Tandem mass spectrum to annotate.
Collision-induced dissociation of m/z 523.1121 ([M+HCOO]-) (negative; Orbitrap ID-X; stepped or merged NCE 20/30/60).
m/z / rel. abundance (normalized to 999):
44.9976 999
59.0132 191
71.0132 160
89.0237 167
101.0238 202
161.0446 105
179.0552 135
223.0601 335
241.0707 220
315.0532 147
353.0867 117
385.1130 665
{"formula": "C19H26O12S", "smiles": "COC(=O)C1=COC(OC2OC(CO)C(O)C(O)C2O)C2C(COC(=O)SC)=CC(O)C12", "name": "Paederosidic acid methyl ester", "main_family": "Rubiaceae"}
